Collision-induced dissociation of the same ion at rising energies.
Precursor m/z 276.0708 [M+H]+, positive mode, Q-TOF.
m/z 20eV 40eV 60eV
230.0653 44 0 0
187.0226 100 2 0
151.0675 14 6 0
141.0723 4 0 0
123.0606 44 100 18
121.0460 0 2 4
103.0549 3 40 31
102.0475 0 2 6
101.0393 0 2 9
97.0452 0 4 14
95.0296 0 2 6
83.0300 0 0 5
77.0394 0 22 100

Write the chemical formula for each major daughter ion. 230.0653 C10H13FNO2S+, 187.0226 C8H8FO2S+, 123.0606 C8H8F+
Which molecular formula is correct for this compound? C11H14FNO4S
Structure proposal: Cc1cc(S(=O)(=O)N(C)CC(=O)O)cc(C)c1F
What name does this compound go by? 2-(N-methyl-4-fluoro-3,5-dimethylbenzenesulfonamido)acetic acid
